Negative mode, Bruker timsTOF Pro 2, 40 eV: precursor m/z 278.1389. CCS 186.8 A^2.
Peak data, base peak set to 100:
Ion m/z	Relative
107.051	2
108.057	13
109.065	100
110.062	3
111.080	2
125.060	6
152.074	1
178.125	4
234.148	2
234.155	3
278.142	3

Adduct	[M-H]-
Neutral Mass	279.1471
Precursor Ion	C15H20NO4-
Fragments	125.060 C7H9O2-, 109.065 C7H9O-, 108.057 C7H8O-
Formula	C15H21NO4
Rdbe	6
Groups	carboxylic acid, amide, furan
Smiles	CCc1oc(C(=O)NC2(C(=O)O)CCCCC2)cc1C
Name	1-(5-ethyl-4-methylfuran-2-amido)cyclohexane-1-carboxylic acid
